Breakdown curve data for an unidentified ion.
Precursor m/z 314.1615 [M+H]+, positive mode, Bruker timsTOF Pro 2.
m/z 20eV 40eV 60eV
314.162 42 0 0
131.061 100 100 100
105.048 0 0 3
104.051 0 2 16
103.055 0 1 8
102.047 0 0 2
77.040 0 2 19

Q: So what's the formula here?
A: C16H19N5O2
Q: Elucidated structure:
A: Cc1noc(C2CCC(CNCc3cccc4cn[nH]c34)O2)n1
Q: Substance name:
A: [(1H-indazol-7-yl)methyl]({[(2R,5S)-5-(3-methyl-1,2,4-oxadiazol-5-yl)oxolan-2-yl]methyl})amine
